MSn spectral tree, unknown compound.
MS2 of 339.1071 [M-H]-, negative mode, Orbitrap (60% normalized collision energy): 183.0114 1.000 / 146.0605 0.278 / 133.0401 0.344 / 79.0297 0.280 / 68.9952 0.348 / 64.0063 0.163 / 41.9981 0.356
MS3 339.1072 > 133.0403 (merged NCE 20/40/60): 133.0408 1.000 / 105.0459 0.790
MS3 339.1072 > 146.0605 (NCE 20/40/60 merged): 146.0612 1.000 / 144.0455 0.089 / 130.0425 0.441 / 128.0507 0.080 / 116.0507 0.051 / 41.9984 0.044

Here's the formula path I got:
C15H14F3N4O2- -(C6H6F3N3O)-> C9H8NO-
Determine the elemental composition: C15H15F3N4O2. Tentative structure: O=C(Nc1cnn(CC(F)(F)F)c1)NC1c2ccccc2CC1O.
